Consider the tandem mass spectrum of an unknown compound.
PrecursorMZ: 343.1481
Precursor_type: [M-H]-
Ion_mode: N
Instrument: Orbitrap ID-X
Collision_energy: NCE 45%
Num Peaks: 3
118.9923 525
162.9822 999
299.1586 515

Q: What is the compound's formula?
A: C19H24N2O2S
Q: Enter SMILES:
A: CC1(C)CCCCC1NCc1csc(-c2cccc(C(=O)O)c2)n1
